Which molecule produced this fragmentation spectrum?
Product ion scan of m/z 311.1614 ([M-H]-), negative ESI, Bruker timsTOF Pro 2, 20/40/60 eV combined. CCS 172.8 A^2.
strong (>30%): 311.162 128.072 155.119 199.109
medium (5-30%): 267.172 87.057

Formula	C15H24N2O5
Name	1-{2-[N-methyl-2-(oxolan-2-yl)acetamido]acetyl}piperidine-3-carboxylic acid
Smiles	CN(CC(=O)N1CCCC(C(=O)O)C1)C(=O)CC1CCCO1
